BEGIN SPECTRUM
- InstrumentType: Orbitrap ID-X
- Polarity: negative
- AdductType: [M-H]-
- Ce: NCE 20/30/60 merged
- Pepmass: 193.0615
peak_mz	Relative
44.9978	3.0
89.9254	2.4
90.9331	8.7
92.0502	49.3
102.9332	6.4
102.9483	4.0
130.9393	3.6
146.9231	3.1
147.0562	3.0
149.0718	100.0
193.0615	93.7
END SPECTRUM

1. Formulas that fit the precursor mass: C7H12F2N2S (-0.8 ppm), C9H10N2O3 (-1.9 ppm)
2. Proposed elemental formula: C9H10N2O3
3. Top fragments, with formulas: 149.0718 C8H9N2O-; 147.0562 C8H7N2O-; 92.0502 C6H6N-
4. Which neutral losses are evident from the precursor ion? CO2 (carbon dioxide) to 149.0718; CH2O2 (formic acid (or H2O + CO)) to 147.0562
5. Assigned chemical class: Benzene and substituted derivatives / Benzoic acids and derivatives
6. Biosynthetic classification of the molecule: Amino acids and Peptides; Small peptides; Aminoacids
7. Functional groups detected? carboxylic acid; amide; aniline nitrogen; benzene ring
8. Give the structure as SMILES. Nc1ccc(C(=O)NCC(=O)O)cc1
9. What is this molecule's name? 4-Aminohippuric acid
10. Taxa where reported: Daphnia magna
